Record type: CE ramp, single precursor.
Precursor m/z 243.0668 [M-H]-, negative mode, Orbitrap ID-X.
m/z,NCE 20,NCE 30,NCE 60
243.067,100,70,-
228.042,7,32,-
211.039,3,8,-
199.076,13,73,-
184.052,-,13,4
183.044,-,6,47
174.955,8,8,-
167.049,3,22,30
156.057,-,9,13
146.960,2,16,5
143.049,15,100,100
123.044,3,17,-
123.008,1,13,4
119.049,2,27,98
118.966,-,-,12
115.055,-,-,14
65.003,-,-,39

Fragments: 228.042 C13H8O4-; 199.076 C13H11O2-; 184.052 C12H8O2-; 183.044 C12H7O2-; 167.049 C12H7O-; 123.044 C7H7O2-; 123.008 C6H3O3-; 119.049 C8H7O-
Formula: C14H12O4
Class: Phenylpropanoids and polyketides > Kavalactones
Np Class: Shikimates and Phenylpropanoids; Styrylpyrones; Kavalactones and derivatives
Name: 6-[2-(4-Hydroxyphenyl)ethenyl]-4-methoxypyran-2-one
Smiles: COc1cc(C=Cc2ccc(O)cc2)oc(=O)c1
